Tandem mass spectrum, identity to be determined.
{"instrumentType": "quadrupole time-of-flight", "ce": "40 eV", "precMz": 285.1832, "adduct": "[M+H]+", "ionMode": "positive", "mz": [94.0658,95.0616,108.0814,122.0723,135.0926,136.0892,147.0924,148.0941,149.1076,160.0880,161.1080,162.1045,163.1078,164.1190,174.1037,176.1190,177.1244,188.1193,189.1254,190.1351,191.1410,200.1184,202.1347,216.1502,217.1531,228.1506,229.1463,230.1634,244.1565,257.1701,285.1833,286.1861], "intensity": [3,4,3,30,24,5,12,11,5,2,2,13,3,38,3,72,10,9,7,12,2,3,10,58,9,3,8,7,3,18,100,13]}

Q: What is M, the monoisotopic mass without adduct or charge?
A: 284.1749
Q: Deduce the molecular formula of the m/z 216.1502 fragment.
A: C13H18N3+
Q: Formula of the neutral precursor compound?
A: C15H20N6
Q: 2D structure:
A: c1(N2CCCC2c2ncn[nH]2)nc(C)nc2c1CCCC2
